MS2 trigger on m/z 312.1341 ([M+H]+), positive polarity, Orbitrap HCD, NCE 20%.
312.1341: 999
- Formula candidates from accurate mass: C17H17N3O3 (-0.5 ppm), C14H21ClF3NO (+1.4 ppm), C12H26ClN3S2 (+3.7 ppm), C10H14FN9O2 (+4.4 ppm); 18 CHNOPSFCl formulas within 5 ppm
- Candidate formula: C17H17N3O3
- Calculated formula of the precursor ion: C17H18N3O3+
- Structure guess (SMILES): COc1cc(Nc2ncnc3ccccc23)cc(OC)c1OC
- Putative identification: 3,4,5-trimethoxy-N-[(4E)-quinazolin-4(1H)-ylidene]aniline
